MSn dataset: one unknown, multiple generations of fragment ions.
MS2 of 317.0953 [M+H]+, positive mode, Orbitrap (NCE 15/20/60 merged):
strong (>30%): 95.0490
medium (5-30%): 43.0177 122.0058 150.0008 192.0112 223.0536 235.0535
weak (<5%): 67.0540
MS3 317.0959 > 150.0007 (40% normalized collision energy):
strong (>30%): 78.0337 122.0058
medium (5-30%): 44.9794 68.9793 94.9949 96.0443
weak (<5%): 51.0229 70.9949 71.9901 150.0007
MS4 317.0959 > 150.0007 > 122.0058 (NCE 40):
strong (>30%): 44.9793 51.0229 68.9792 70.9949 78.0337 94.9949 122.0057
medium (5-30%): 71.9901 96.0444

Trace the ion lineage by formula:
C16H17N2O3S+ -(C9H13NO2)-> C7H4NOS+ -(CO)-> C6H4NS+
Formula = C16H16N2O3S
Smiles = c1(C(=O)N(C)Cc2ccc(C)o2)c(-c2cccs2)noc1C
